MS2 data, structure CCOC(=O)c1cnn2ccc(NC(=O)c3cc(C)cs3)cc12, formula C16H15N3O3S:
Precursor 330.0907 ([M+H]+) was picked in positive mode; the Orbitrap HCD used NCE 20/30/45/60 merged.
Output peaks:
125.0053;1000 C6H5OS+, 135.0551;52 C7H7N2O+, 161.0344;52 C8H5N2O2+, 162.0185;28, 179.0451;110, 284.0488;124 C14H10N3O2S+, 302.0594;129 C14H12N3O3S+, 330.0902;690 C16H16N3O3S+
